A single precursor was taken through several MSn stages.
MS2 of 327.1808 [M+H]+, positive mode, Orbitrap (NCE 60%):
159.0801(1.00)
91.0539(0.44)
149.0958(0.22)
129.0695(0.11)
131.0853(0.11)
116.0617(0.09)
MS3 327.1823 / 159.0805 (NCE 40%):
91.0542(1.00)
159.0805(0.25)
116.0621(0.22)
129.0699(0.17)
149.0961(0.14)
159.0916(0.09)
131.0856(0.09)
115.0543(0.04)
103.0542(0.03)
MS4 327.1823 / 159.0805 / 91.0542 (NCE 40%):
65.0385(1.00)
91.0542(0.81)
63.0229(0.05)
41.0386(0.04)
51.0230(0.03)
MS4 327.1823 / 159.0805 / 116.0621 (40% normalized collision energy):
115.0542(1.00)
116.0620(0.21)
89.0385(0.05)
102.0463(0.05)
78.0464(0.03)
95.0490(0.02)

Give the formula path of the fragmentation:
C18H23N4O2+, minus C7H12N4O gives C11H11O+, minus C4H4O gives C7H7+
C18H23N4O2+, minus C7H12N4O gives C11H11O+, minus C2H3O gives C9H8+
formula	C18H22N4O2
name	5-[1-(5,6,7,8-tetrahydronaphthalene-2-carbonyl)piperidin-2-yl]-2,3-dihydro-1H-1,2,4-triazol-3-one
smiles	O=C(c1ccc2c(c1)CCCC2)N1CCCCC1c1nc(=O)[nH][nH]1
